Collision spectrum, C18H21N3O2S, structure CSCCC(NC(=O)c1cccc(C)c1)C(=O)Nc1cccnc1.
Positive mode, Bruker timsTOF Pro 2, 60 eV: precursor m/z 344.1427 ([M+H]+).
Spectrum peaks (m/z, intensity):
91.0550 100
95.0611 22
119.0506 62
121.0404 5
CCS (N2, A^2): 189.8
